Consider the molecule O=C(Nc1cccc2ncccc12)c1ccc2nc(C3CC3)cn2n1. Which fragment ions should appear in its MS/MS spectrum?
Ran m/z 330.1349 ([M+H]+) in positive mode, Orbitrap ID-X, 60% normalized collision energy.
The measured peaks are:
peak_mz = 82.0647; 128.0490; 132.0552; 134.0597; 143.0600; 146.0596; 160.0866; 171.0550
relative abundance = 10; 8; 16; 6; 19; 13; 15; 100
annotation = -; C9H6N+; C7H6N3+; -; C9H7N2+; -; C9H10N3+; C10H7N2O+
